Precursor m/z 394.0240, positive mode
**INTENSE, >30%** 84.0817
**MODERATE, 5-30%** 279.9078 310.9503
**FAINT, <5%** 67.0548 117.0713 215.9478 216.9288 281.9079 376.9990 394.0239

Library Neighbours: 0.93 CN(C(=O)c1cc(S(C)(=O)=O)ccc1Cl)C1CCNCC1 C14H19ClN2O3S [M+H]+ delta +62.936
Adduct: [M+H]+
Formula: C13H17BrFN3O3S
Smiles: O=S(N)(=O)c1cc(F)cc(C(=O)N(C)C2CCNCC2)c1Br
Instrument: Bruker timsTOF Pro 2
Collision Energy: 40 eV
Ccs: 183.8
